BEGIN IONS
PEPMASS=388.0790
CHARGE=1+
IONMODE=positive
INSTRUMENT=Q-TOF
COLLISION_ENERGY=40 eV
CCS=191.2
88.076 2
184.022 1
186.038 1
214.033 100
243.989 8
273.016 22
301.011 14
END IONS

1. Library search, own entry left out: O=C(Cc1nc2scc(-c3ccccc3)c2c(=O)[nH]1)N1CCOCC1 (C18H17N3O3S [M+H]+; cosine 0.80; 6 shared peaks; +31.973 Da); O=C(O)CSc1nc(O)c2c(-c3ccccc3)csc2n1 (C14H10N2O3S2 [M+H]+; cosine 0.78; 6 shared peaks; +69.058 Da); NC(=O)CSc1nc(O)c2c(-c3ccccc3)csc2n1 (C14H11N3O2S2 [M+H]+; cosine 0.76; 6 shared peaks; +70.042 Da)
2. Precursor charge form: [M+H]+
3. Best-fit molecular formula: C18H17N3O3S2
4. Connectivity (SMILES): O=C(CSc1nc(O)c2c(-c3ccccc3)csc2n1)N1CCOCC1
